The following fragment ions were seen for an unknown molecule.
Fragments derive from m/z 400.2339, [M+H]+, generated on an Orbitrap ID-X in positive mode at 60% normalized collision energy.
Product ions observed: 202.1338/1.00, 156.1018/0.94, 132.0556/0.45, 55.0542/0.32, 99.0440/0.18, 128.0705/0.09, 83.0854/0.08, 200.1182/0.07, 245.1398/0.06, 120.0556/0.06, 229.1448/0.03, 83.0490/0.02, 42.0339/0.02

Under [M+H]+, neutral M equals 400.2339 - 1.0073 = 399.2266 Da.
My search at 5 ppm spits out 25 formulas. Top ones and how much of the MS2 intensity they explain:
C19H31F2N5S -0.5 ppm, 61%
C21H29N5O3 -1.0 ppm, 100%
C16H30ClN9O +1.1 ppm, 58%
C15H30N9O2P +1.5 ppm, 100%
C18H30FN5O4 -3.9 ppm, 95%
Tied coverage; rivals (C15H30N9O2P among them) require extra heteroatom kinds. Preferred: C21H29N5O3, -1.0 ppm, RDBE 10.
Main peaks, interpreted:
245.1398 C13H17N4O+, loss of C8H13NO2
229.1448 C13H17N4+, loss of C8H13NO3
156.1018 C8H14NO2+, loss of C13H16N4O
132.0556 C7H6N3+, loss of C14H24N2O3
128.0705 C6H10NO2+, loss of C15H20N4O
120.0556 C6H6N3+, loss of C15H24N2O3
99.0440 C5H7O2+, loss of C16H23N5O
83.0854 C6H11+, loss of C15H19N5O3
55.0542 C4H7+, loss of C17H23N5O3
Substructures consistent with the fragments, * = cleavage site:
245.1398 *c1nc(-c2ccc(N3CCCC(C)C3)nc2)no1
156.1018 *CN1CCC2(CC1)OCCO2
83.0854 *CCCC(C)C*
The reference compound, CC1CCCN(c2ccc(-c3noc(CN4CCC5(CC4)OCCO5)n3)cn2)C1, has the formula C21H29N5O3.
